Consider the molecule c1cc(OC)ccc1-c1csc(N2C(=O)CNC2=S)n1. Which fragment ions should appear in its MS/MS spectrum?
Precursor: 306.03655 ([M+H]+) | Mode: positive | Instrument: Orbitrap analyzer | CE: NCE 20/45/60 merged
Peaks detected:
mz	RelativeIntensity
132.05685	28
150.01323	74
164.02892	130
165.03678	38
205.04299	58
217.03062	82
219.05859	69
224.01982	32
232.05389	424
237.01524	28
251.03059	32
306.03644	1000
